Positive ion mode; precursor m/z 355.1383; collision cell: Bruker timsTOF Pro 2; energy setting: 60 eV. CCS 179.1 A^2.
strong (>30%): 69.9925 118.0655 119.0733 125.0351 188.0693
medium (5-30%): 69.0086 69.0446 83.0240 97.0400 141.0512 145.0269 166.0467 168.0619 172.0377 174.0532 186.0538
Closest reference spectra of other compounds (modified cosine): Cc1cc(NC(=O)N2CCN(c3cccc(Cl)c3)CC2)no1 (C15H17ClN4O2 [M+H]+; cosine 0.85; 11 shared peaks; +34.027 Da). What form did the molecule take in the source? [M+H]+. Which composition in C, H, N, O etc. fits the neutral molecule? C16H17F3N4O2. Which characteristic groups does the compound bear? aniline nitrogen, urea, benzene ring, piperazine, trifluoromethyl. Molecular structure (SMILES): Cc1cc(NC(=O)N2CCN(c3ccc(C(F)(F)F)cc3)CC2)no1.
